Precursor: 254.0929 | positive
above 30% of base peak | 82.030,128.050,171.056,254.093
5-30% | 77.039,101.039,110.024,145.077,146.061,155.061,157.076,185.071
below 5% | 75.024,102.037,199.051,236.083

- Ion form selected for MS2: [M+H]+
- Formulas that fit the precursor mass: C6H13ClFN7O (+0.8 ppm), C14H11N3O2 (+2.0 ppm), C13H16ClNO2 (-5.3 ppm); 17 CHNOPSFCl formulas within 10 ppm
- MolecularFormula: C14H11N3O2
- Write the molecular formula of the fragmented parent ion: C14H12N3O2+
- Note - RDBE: 11
- Resolved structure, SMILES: Cc1cc(C(=O)Nc2ccc3ccccc3n2)on1
- Molecule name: 3-methyl-N-(quinolin-2-yl)-1,2-oxazole-5-carboxamide
- Instrument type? Bruker timsTOF Pro 2
- CE: 20/40/60 eV combined
- Collision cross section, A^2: 154.9
